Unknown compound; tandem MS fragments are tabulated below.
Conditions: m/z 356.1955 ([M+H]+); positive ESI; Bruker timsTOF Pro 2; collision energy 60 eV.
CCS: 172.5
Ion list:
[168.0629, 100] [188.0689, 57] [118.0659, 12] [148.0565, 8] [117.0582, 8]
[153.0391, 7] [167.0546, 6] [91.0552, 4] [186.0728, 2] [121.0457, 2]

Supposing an [M+H]+ ion, M works out to 356.1955 - 1.0073 = 355.1882 Da.
Elemental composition C18H24F3N3O (+3.0 ppm, RDBE 7), picked from 41 formulas within 10 ppm.
Identify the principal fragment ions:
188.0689 C9H9F3N+, loss of C9H16N2O
167.0546 C9H7F2N+, loss of C9H18FN2O
Correct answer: C1CN(C(=O)C(C)(C)c2cccc(C(F)(F)F)n2)CCC2CNCC12 with formula C18H24F3N3O
